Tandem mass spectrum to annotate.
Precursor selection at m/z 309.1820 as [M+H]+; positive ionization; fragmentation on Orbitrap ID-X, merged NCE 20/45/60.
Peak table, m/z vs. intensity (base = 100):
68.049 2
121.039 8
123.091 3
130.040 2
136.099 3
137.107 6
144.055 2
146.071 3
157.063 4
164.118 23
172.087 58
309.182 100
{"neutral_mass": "308.1749", "formula": "C17H20N6", "rdbe": "11", "smiles": "CCc1cc(N2CCN(c3cc(C#N)ccn3)CC2)nc(C)n1"}
